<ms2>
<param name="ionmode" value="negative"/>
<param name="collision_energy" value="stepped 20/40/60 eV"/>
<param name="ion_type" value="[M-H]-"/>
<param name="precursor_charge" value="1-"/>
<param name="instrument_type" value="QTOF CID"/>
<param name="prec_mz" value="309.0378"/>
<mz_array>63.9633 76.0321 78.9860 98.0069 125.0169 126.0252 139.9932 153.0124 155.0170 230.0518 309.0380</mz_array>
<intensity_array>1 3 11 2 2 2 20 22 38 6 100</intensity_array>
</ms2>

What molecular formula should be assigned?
C13H14N2O3S2
Write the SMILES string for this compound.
Cc1nc(CNC(=O)c2ccc(S(C)(=O)=O)cc2)cs1
